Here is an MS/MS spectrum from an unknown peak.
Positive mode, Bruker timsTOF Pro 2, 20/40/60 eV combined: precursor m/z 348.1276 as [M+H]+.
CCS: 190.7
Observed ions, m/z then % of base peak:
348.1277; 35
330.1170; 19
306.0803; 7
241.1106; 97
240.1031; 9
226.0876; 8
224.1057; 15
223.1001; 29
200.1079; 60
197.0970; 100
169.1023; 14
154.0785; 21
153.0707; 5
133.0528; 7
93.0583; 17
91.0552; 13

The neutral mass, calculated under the [M+H]+ assumption, is 348.1276 - 1.0073 = 347.1203 Da.
Of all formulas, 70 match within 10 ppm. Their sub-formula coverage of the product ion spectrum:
C16H15F2N5O2 +2.7 ppm, 100%
C9H23FN5O4PS +3.1 ppm, 100%
C18H21NO4S +3.4 ppm, 100%
Fragment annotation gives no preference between C18H21NO4S and C16H15F2N5O2; C18H21NO4S is the formula (+3.4 ppm, RDBE 9).
Main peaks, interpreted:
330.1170 C18H20NO3S+, loss of water (H2O)
241.1106 C15H15NO2+, loss of C3H7O2S
224.1057 C15H14NO+, loss of C3H8O3S
200.1079 C13H14NO+, loss of C5H8O3S
154.0785 C12H10+, loss of C6H12NO4S
93.0583 C6H7N+, loss of C12H15O4S
91.0552 C7H7+, loss of C11H15NO4S
The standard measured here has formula C18H21NO4S and structure Cc1cccc(Oc2ccc(NC(=O)CS(=O)(=O)C(C)C)cc2)c1.
